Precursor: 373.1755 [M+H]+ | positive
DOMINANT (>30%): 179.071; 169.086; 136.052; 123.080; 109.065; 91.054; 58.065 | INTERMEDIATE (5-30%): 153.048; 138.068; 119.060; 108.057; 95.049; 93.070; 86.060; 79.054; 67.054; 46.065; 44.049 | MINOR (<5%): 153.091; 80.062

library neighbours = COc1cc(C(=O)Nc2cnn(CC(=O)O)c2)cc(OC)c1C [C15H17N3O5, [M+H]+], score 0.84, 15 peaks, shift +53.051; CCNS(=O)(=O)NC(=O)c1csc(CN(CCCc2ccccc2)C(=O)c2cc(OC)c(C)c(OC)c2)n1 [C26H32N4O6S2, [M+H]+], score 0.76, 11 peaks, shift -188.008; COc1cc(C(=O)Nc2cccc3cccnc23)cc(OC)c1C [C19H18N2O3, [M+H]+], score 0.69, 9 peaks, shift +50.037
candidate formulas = C20H24N2O5 (-0.8 ppm), C16H28F3O4P (+1.3 ppm), C13H27ClF2N6S (+2.1 ppm), C19H27F2O3P (+4.4 ppm); 36 CHNOPSFCl formulas within 5 ppm
formula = C20H24N2O5
fragments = 179.071 C10H11O3+, 123.080 C8H11O+, 109.065 C7H9O+, 91.054 C7H7+, 58.065 C3H8N+
smiles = COc1cc(C(=O)Nc2cccc(OCC(=O)N(C)C)c2)cc(OC)c1C
instrument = Orbitrap ID-X
collision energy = 60% (normalized)
